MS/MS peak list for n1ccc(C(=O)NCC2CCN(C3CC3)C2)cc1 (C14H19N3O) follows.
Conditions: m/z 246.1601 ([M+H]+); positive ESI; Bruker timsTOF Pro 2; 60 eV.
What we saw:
67.044	33
68.050	56
70.066	32
77.039	35
78.034	999
79.042	25
79.054	22
80.050	185
81.058	28
82.065	230
92.049	32
94.066	32
106.030	268
108.045	28
108.082	49
110.098	34
122.098	21
135.057	59
Collision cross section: 156.9
